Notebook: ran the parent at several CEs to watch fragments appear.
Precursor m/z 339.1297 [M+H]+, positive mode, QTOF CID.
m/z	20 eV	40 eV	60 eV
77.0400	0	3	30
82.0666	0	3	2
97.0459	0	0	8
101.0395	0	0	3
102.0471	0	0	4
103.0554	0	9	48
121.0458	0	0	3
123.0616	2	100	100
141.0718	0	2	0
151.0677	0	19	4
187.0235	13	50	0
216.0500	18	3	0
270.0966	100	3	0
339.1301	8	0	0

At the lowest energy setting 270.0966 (C13H17FNO2S+) is the base peak; at the highest, 123.0616 (C8H8F+) is.
- Fragment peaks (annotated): 270.0966 C13H17FNO2S+, 216.0500 C9H11FNO2S+, 187.0235 C8H8FO2S+, 123.0616 C8H8F+
- Formula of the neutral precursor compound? C15H19FN4O2S
- What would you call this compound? 1-(4-fluoro-3,5-dimethylbenzenesulfonyl)-3-(1H-1,2,3-triazol-1-yl)piperidine
- SMILES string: Cc1cc(S(=O)(=O)N2CCCC(n3ccnn3)C2)cc(C)c1F
